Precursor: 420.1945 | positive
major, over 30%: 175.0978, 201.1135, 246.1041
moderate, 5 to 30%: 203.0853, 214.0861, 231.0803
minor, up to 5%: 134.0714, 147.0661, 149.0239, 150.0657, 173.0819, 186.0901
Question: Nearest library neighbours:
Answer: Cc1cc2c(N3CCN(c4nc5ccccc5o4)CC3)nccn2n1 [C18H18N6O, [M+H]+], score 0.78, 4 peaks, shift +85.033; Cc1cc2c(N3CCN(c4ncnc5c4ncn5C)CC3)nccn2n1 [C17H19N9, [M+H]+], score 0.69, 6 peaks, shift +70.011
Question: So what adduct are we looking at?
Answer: [M+H]+
Question: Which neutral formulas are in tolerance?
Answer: C17H33F3NO3PS (+0.3 ppm), C22H22FN7O (+0.6 ppm), C14H26FN9O3S (+2.1 ppm), C13H29Cl2F2N9 (-4.5 ppm), C17H36F2NO2PS2 (-5.0 ppm); 63 CHNOPSFCl formulas within 5 ppm
Question: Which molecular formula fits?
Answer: C22H22FN7O
Question: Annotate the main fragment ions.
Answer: 246.1041 C13H13FN3O+, 201.1135 C11H13N4+, 175.0978 C9H11N4+, 134.0714 C7H8N3+
Question: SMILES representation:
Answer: COc1ccc(-c2ncnc(N3CCN(c4nccn5nc(C)cc45)CC3)c2F)cc1
Question: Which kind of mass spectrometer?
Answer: Orbitrap ID-X
Question: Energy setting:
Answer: 60% (normalized)
